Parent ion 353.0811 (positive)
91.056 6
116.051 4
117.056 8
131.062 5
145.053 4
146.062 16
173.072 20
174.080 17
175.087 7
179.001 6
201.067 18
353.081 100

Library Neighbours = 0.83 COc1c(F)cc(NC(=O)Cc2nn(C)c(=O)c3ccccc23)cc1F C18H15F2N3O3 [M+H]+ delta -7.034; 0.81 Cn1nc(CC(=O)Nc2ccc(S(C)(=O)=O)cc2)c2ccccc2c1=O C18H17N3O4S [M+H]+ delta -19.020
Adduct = [M+H]+
Neutral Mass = 352.0727
Candidate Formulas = C8H22ClN4O5PS (+0.3 ppm), C18H13ClN4O2 (+3.2 ppm), C15H16F4O3S (-5.1 ppm); 133 CHNOPSFCl formulas within 10 ppm
Formula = C18H13ClN4O2
Precursor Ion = C18H14ClN4O2+
Smiles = Cn1nc(CC(=O)Nc2ccc(C#N)c(Cl)c2)c2ccccc2c1=O
Instrument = Bruker timsTOF Pro 2
Collision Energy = stepped 20/40/60 eV
